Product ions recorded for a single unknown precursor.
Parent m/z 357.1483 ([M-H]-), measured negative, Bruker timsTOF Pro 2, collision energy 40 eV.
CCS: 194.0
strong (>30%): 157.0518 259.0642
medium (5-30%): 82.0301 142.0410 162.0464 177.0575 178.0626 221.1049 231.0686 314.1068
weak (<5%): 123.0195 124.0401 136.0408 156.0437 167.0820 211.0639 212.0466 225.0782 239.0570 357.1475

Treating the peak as [M-H]- leaves a neutral of 357.1483 + 1.0073 = 358.1556 Da.
72 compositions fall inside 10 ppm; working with C17H19FN6O2 (+0.6 ppm; RDBE 11).
Interpreting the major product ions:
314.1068 C15H13FN5O2-, loss of C2H5N
259.0642 C12H8FN4O2-, loss of C5H10N2
231.0686 C11H8FN4O-, loss of C6H10N2O
178.0626 C8H8N3O2-, loss of C9H10FN3
157.0518 C8H5N4-, loss of C9H13FN2O2
Fragmentation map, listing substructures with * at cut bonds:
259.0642 *C(=O)CC(*)C(=O)Nc1ccn(-c2ncccc2F)n1
157.0518 *Nc1ccn(-c2ncccc2*)n1
The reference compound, CN1CC(N2CC(C(=O)Nc3ccn(-c4ncccc4F)n3)CC2=O)C1, has the formula C17H19FN6O2.
